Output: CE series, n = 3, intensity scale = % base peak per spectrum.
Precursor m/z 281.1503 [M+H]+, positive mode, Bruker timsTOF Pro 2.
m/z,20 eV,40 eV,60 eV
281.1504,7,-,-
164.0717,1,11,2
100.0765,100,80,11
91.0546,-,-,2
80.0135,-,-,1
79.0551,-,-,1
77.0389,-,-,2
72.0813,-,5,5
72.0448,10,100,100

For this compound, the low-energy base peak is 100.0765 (C5H10NO+) and the high-energy base peak is 72.0448 (C3H6NO+).
fragments	164.0717 C9H10NO2+, 100.0765 C5H10NO+, 72.0448 C3H6NO+
formula	C14H20N2O4
smiles	CN(C)C(=O)CCOC(=O)c1noc2c1CCCCC2
